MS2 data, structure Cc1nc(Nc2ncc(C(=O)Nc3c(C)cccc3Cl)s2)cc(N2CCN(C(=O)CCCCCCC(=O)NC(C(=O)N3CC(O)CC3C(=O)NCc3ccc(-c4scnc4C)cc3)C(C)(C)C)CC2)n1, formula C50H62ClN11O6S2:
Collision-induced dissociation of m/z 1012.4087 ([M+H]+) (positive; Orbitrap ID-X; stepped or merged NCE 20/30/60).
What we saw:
strong [> 30 %]:
188.0530,275.1087,318.1279
medium [5–30 %]:
68.0492,86.0597,86.0961,205.0794,444.1393
